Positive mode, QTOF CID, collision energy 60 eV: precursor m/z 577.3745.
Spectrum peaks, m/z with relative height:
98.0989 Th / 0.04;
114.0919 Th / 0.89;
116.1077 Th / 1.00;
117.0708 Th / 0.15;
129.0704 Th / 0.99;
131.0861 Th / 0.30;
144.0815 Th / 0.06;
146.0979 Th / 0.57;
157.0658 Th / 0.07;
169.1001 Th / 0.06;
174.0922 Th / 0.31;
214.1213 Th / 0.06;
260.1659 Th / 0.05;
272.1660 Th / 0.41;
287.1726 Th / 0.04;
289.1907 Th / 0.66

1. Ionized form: [2M+H]+
2. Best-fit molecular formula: C17H24N2O2
3. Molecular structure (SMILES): CC1CN(C(=O)Cc2cccc3c2CCNC3)C(C)CO1
